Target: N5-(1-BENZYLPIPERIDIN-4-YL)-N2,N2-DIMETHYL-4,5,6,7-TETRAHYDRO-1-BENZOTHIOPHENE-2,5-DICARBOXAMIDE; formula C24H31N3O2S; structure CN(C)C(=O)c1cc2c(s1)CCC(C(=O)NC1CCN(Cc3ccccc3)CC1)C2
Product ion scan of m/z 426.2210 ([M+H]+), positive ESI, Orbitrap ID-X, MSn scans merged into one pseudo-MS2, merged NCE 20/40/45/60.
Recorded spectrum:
51.023 32 C4H3+
63.023 36 C5H3+
65.038 298 C5H5+
72.044 108 C3H6NO+
82.065 82 C5H8N+
84.080 100 C5H10N+
91.054 825 C7H7+
172.112 156 C12H14N+
174.128 338 C12H16N+
208.079 107 C11H14NOS+
381.163 97 C22H25N2O2S+
426.220 999 C24H32N3O2S+
